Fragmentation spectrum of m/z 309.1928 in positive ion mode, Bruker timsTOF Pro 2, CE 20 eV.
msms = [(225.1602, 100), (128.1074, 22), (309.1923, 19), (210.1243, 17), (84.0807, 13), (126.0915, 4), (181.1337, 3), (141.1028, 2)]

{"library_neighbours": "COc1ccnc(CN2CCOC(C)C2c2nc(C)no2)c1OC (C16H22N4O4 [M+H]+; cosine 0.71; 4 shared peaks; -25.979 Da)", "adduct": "[M+H]+", "candidate_formulas": "C15H24N4O3 (+2.2 ppm), C14H29ClN2O3 (-3.7 ppm), C15H24F4N2 (-6.6 ppm), C12H28N4O3S (-8.7 ppm); 14 CHNOPSFCl formulas within 10 ppm", "formula": "C15H24N4O3", "smiles": "Cc1nc(CN(CC(=O)N2CCCC2)CC2CCCO2)no1"}
